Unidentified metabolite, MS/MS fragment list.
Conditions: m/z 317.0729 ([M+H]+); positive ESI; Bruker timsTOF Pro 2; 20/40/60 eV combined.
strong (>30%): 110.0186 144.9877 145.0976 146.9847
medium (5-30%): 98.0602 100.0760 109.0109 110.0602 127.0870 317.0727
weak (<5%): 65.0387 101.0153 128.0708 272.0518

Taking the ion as [M+H]+, the neutral mass is 317.0729 - 1.0073 = 316.0656 Da.
Mass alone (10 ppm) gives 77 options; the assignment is C13H17ClN2O3S, error +2.5 ppm, RDBE 6.
Product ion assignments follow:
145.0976 C6H13N2O2+, loss of C7H5ClOS
144.9877 C6H6ClS+, loss of C7H12N2O3
110.0186 C6H6S+, loss of C7H12ClN2O3
109.0109 C6H5S+, loss of C7H13ClN2O3
100.0760 C5H10NO+, loss of C8H8ClNO2S
Substructures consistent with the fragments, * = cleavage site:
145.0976 *N1CCC(O)(C(N)=O)CC1
144.9877 *C(C)c1ccc(Cl)s1
110.0186 *c1ccc(C(*)C)s1
109.0109 *c1ccc(C(*)C)s1
Assigned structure CC(C(=O)N1CCC(O)(C(N)=O)CC1)c1ccc(Cl)s1; molecular formula C13H17ClN2O3S.
